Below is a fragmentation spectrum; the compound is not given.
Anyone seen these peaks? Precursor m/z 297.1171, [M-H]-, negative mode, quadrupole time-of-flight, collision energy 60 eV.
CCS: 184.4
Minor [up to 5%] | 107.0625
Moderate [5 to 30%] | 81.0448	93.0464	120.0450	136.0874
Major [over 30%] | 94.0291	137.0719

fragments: 137.0719 C7H9N2O-; 136.0874 C7H10N3-; 120.0450 C7H6NO-; 94.0291 C5H4NO-; 81.0448 C4H5N2-
formula: C13H16F2N4O2
rdbe: 7
smiles: Nc1nc(O)cc(C2CCN(C(=O)C3CC(F)(F)C3)C2)n1
